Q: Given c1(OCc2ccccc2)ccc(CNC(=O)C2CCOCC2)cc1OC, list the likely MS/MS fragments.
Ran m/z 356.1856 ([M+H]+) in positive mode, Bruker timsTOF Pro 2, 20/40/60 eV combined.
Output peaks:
<masses>91.0545 167.0861 195.0805 227.1070</masses>
<heights>100 3 5 24</heights>
Collision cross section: 196.4
